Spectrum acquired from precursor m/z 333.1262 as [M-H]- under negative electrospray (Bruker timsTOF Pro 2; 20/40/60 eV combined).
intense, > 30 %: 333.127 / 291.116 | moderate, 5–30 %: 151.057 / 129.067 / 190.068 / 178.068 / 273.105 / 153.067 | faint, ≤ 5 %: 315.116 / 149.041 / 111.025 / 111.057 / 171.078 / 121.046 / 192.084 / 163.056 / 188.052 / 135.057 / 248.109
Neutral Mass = 334.1329
Precursor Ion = C17H18FN2O4-
Fragments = 291.116 C15H16FN2O3-, 190.068 C11H9FNO-, 178.068 C10H9FNO-, 151.057 C9H8FO-, 129.067 C5H9N2O2-
Neutral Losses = C2H2O (ketene) to 291.116
Formula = C17H19FN2O4
Rdbe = 9
Groups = amide; alcohol; benzene ring; pyrrolidine; furan; aryl fluoride
Smiles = c12cc(F)ccc1oc(CNC(=O)C1CC(O)CN1C(C)=O)c2C
